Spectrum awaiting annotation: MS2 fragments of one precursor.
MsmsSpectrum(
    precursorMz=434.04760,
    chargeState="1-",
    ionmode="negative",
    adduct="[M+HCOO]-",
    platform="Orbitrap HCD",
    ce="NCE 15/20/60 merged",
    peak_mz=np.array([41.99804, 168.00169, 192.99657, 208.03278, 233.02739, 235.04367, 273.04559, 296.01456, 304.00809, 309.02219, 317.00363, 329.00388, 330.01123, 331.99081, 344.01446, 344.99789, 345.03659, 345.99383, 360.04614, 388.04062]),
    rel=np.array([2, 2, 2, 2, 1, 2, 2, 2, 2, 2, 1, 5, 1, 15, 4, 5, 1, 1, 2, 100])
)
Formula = C19H14Cl2FN3O
Smiles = c12c([nH]c3cc(Cl)c(F)cc13)C1(NC(C)C2)C(=O)Nc2ccc(Cl)cc21
Name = Cipargamin
